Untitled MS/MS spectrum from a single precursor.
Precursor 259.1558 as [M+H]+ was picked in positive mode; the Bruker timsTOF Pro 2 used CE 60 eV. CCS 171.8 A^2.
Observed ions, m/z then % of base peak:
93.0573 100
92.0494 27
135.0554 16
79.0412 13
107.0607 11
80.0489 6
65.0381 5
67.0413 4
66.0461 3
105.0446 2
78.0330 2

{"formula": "C14H18N4O", "groups": "aniline nitrogen, pyridine", "smiles": "c1cncc(CNc2nnc(CC3CCCC3)o2)c1", "name": "5-(cyclopentylmethyl)-N-[(pyridin-3-yl)methyl]-1,3,4-oxadiazol-2-amine"}
